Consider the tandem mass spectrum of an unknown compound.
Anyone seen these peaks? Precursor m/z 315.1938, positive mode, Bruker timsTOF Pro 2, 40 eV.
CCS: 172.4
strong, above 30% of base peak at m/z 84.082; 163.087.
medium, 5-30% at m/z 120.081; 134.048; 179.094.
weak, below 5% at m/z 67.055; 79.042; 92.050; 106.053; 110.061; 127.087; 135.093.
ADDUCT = [M+H]+
NEUTRAL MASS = 314.1855
PRECURSOR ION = C16H23N6O+
FRAGMENTS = 179.094 C8H11N4O+; 163.087 C9H11N2O+; 134.048 C5H4N5+; 120.081 C8H10N+; 106.053 C6H6N2+; 84.082 C5H10N+
DIAGNOSTIC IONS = 84.082 = tetrahydropyridinium (piperidine type)
FORMULA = C16H22N6O
RDBE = 9
GROUPS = urea, pyridine, piperidine
SMILES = O=C(NC(CC)c1ccncc1)N1CCCC(n2cncn2)C1
